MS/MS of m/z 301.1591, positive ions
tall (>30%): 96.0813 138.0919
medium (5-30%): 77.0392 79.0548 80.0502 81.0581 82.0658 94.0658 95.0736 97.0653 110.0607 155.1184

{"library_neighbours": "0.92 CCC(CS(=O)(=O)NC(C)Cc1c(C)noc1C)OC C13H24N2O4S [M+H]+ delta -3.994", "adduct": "[M+H]+", "candidate_formulas": "C12H18F2N6O (+2.7 ppm), C14H24N2O3S (+3.5 ppm), C19H24OS (-9.9 ppm); 29 CHNOPSFCl formulas within 10 ppm", "formula": "C14H24N2O3S", "smiles": "Cc1noc(C)c1CC(C)NS(=O)(=O)C1(C(C)C)CC1", "instrument": "Bruker timsTOF Pro 2", "collision_energy": "40 eV", "ccs": "165.5"}
